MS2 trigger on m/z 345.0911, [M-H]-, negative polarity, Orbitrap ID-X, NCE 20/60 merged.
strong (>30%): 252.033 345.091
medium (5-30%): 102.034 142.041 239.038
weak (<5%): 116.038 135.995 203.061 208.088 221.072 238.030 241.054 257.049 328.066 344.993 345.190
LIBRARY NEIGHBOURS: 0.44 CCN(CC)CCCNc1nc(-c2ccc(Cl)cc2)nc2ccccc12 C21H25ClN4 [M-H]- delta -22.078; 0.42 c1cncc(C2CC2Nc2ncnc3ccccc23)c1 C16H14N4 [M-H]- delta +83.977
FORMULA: C20H15ClN4
FRAGMENTS: 252.033 C14H7ClN3-, 239.038 C14H8ClN2-, 142.041 C8H4N3-
SMILES: Clc1ccc(-c2nc(NCc3cccnc3)c3ccccc3n2)cc1
